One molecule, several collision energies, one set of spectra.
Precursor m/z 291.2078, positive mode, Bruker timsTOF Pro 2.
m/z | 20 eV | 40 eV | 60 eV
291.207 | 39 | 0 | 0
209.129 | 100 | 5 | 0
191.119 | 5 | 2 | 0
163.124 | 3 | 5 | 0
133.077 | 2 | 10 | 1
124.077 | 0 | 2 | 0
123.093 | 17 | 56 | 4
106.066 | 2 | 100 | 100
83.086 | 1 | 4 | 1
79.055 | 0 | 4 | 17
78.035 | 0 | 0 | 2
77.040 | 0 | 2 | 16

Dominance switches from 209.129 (C11H17N2O2+) to 106.066 (C7H8N+) across the collision energy range.
Question: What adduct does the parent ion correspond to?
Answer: [M+H]+
Question: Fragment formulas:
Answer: 209.129 C11H17N2O2+; 133.077 C8H9N2+; 123.093 C7H11N2+; 106.066 C7H8N+; 79.055 C6H7+; 77.040 C6H5+
Question: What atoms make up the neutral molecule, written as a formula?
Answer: C17H26N2O2
Question: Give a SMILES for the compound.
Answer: CCC(OC1CCCCC1)C(=O)NCc1ncccc1C
